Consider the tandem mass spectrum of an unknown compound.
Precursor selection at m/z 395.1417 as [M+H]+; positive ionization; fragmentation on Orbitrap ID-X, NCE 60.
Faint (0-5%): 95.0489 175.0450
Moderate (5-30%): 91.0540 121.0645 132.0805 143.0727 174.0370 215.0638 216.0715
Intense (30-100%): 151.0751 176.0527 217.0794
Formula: C22H22N2O3S
Name: 2-(3,5-DIMETHOXYPHENYL)-1-[5-(2-METHYL-1,3-THIAZOL-4-YL)-2,3-DIHYDRO-1H-INDOL-1-YL]ETHAN-1-ONE
Smiles: COc1cc(CC(=O)N2CCc3cc(-c4csc(C)n4)ccc32)cc(OC)c1
